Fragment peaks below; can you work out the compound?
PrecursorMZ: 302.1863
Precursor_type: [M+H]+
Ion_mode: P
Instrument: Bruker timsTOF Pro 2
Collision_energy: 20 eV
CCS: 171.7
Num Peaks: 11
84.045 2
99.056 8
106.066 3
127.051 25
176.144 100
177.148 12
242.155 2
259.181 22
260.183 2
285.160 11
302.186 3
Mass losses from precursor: H3N (ammonia) to 285.160; CHNO (isocyanic acid) to 259.181
What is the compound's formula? C17H23N3O2
2D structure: CCC1(CC)CN(C(=O)C2(NC(N)=O)CC2)c2ccccc21
Assigned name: [1-(3,3-diethyl-2,3-dihydro-1H-indole-1-carbonyl)cyclopropyl]urea
